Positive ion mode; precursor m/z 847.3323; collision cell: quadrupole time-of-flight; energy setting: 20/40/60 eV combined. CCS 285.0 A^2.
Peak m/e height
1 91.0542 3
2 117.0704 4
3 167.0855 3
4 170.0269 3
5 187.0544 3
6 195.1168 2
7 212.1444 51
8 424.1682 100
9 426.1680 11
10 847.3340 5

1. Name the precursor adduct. [2M+H]+
2. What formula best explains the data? C23H25N3O3S
3. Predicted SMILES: NS(=O)(=O)c1cccc(CNC(=O)NCCC(c2ccccc2)c2ccccc2)c1
